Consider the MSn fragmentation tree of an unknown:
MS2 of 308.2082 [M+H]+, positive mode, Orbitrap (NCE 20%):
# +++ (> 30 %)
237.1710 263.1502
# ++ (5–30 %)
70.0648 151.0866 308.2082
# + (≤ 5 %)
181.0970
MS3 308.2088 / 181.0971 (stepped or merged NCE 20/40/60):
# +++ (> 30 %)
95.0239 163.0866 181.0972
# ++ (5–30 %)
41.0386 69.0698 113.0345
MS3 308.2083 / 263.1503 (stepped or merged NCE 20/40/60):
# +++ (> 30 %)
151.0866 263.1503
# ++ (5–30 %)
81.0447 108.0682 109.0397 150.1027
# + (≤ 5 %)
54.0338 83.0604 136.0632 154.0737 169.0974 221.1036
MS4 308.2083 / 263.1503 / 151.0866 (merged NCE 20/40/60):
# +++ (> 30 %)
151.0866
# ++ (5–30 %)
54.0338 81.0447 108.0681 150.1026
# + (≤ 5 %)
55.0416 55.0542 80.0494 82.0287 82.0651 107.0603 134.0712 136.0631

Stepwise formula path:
C15H26N5O2+, minus C2H7N gives C13H19N4O2+, minus C5H8N2O gives C8H11N2O+
- Elemental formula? C15H25N5O2
- Structural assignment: CCNC(=O)N1CCC(NC(=O)c2cc(C(C)C)nn2C)C1
